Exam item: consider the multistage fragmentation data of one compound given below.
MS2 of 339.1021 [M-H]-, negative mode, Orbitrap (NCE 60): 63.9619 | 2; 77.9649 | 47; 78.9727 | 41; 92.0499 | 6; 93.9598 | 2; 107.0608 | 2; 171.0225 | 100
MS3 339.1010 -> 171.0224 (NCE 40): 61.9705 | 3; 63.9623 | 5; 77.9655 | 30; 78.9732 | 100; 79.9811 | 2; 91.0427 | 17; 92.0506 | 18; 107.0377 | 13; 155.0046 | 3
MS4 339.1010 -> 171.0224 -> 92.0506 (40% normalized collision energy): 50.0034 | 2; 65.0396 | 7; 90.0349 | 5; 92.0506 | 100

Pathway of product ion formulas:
C15H19N2O5S- -(C9H12O3)-> C6H7N2O2S- -(HNO2S)-> C6H6N-
Top-ranked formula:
C15H20N2O5S
Resolved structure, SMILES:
CC1(C)CC(CCC(=O)Nc2ccc(S(N)(=O)=O)cc2)C(=O)O1
